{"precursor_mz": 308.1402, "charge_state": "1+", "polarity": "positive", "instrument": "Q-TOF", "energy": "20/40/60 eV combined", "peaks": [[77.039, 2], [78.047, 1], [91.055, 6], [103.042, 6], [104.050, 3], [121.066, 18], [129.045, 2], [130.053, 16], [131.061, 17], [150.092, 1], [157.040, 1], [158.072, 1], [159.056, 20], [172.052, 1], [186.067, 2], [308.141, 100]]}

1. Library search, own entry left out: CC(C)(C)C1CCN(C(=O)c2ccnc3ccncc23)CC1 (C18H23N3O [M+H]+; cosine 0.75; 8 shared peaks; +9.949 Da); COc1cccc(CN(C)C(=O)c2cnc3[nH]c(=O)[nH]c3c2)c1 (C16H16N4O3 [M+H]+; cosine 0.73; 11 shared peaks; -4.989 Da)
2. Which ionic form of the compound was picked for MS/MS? [M+H]+
3. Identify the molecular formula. C18H17N3O2
4. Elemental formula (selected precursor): C18H18N3O2+
5. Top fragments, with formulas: 159.056 C9H7N2O+, 131.061 C8H7N2+, 121.066 C8H9O+
6. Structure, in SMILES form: COc1cccc(CN(C)C(=O)c2ccnc3ccncc23)c1
